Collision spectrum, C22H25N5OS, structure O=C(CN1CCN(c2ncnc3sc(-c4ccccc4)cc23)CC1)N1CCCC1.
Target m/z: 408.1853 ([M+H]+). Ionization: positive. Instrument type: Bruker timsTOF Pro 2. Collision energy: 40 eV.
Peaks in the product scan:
ABUNDANT: 254.0749 [C14H12N3S+]
LESS ABUNDANT: 82.0654 [C5H8N+],228.0594 [C12H10N3S+],256.0728,280.0903 [C16H14N3S+],309.1167 [C17H17N4S+]
LOW ABUNDANCE: 252.0591 [C14H10N3S+],282.0886,311.1146
Collision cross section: 205.2
